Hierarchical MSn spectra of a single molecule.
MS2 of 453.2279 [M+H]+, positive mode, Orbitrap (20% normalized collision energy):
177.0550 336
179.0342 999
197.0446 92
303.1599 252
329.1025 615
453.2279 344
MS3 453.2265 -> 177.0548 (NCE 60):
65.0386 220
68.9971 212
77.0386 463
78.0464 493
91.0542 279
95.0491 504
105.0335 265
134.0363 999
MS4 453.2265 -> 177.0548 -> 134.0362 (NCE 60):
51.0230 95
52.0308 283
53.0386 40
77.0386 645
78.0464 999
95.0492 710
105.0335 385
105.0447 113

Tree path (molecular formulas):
C27H33O6+ -(C17H24O3)-> C10H9O3+ -(C2H3O)-> C8H6O2+
FORMULA: C27H32O6
CLASS: Flavans
SMILES: C=C(C)C(CC=C(C)C)Cc1c(O)cc(OC)c2c1OC(c1ccc(O)cc1OC)CC2=O
NAME: (2S)-2'-methoxykurarinone
